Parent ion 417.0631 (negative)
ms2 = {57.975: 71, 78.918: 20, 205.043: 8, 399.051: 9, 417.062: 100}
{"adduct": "[M-H]-", "formula": "C20H23BrN2OS", "precursor_ion": "C20H22BrN2OS-", "neutral_losses": "H2O (water) to 399.051", "diagnostic_ions": "78.918 = bromide", "smiles": "CN(Cc1ccccc1)C(=S)NC(=O)c1ccc(C(C)(C)C)c(Br)c1", "instrument": "Orbitrap ID-X", "collision_energy": "NCE 20"}
